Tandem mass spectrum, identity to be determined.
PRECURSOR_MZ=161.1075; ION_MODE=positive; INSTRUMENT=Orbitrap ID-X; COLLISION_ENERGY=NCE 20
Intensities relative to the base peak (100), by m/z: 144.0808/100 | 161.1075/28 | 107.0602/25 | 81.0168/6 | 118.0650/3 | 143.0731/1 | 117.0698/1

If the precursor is [M+H]+, then M = 161.1075 - 1.0073 = 160.1002 Da.
Formula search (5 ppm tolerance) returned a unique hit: C10H12N2 [+1.1 ppm; RDBE 6].
Breaking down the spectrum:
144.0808 C10H10N+, loss of ammonia (H3N)
107.0602 C6H7N2+, loss of C4H6
Which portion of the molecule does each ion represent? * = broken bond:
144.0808 *CC=CCC(*)c1cccnc1
107.0602 *NC(*)c1cccnc1
Here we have Anatabine, C10H12N2, whose SMILES is C1=CCC(c2cccnc2)NC1.
Name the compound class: Organonitrogen compounds / Amines
